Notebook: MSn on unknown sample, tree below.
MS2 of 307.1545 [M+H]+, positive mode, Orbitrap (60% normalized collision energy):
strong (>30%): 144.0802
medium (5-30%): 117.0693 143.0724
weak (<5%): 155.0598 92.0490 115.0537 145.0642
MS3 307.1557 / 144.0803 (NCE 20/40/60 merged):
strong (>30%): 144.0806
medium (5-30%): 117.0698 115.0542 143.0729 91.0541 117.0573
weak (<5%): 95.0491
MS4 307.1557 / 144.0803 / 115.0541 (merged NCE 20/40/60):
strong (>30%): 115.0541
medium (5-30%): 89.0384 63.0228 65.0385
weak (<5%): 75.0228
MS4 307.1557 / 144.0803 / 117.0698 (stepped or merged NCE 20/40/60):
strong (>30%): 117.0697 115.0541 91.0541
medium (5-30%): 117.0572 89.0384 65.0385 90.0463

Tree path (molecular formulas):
C18H19N4O+, minus C8H9N3O gives C10H10N+, minus CH3N gives C9H7+
C18H19N4O+, minus C8H9N3O gives C10H10N+, minus CHN gives C9H9+
FORMULA: C18H18N4O
SMILES: O=C(NCCc1c[nH]c2ccccc12)c1cc(C2CC2)ncn1
